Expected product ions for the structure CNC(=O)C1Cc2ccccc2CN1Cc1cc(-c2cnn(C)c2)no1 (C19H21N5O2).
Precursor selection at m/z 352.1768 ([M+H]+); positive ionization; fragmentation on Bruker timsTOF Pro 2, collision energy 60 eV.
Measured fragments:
strong (>30%): 108.0557 [C5H6N3+] 115.0545 [C9H7+] 116.0621 [C9H8+] 117.0695 [C9H9+] 130.0658 [C9H8N+] 134.0718 [C7H8N3+] 144.0809 [C10H10N+]
medium (5-30%): 109.0400 [C5H5N2O+] 120.0560 [C6H6N3+] 128.0620 [C10H8+] 129.0704 [C10H9+] 132.0814 [C9H10N+] 142.0659 [C10H8N+] 143.0734 [C10H9N+] 148.0513 [C7H6N3O+] 168.0808
CCS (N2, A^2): 188.5
